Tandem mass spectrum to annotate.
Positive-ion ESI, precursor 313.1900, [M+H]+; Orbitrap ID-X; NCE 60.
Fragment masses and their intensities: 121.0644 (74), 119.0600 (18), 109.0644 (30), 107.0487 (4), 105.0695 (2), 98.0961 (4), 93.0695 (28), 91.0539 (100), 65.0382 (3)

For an [M+H]+ ion, the uncharged species has mass 313.1900 - 1.0073 = 312.1827 Da.
Formula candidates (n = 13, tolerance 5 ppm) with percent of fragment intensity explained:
C14H25ClN6 -0.6 ppm, 59%
C12H21FN8O +1.6 ppm, 100%
C19H24N2O2 -3.4 ppm, 100%
C17H23F3N2 +4.5 ppm, 59%
Parsimony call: C19H24N2O2 (-3.4 ppm, RDBE 9) beats C12H21FN8O, which covers the fragments equally but needs more heteroatom kinds.
MS2 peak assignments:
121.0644 C8H9O+, loss of C11H16N2O
119.0600 C7H7N2+, loss of C12H18O2
109.0644 C7H9O+, loss of C12H16N2O
107.0487 C7H7O+, loss of C12H18N2O
98.0961 C6H12N+, loss of C13H13NO2
93.0695 C7H9+, loss of C12H16N2O2
91.0539 C7H7+, loss of C12H18N2O2; benzyl/tropylium
Correct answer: COc1ccccc1CN1CCCC(COc2ccncc2)C1 with formula C19H24N2O2
